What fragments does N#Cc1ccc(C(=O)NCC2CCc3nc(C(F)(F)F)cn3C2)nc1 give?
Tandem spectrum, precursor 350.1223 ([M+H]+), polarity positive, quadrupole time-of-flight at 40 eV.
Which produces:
# M/Z	Rel. Int.	assignment
350.123	14	C16H15F3N5O+
330.116	11	C16H14F2N5O+
246.086	42	C10H11F3N3O+
203.080	89	C9H10F3N2+
201.064	9	C9H8F3N2+
200.082	28	C11H10N3O+
183.073	100	C9H9F2N2+
182.076	9
181.078	32
168.050	9
163.067	33	C9H8FN2+
161.072	16	C9H9N2O+
160.051	20	C8H6N3O+
149.033	15	C5H4F3N2+
131.025	71	C7H3N2O+
103.030	53	C6H3N2+
